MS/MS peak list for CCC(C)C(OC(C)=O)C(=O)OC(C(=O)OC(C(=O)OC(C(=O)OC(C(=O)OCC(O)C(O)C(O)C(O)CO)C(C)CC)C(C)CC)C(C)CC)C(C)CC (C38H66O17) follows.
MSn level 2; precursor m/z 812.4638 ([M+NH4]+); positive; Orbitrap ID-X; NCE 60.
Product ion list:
69.033	2 C4H5O+
69.070	100 C5H9+
83.049	2 C5H7O+
87.080	7 C5H11O+
97.065	3 C6H9O+
111.044	3 C6H7O2+
129.091	16 C7H13O2+
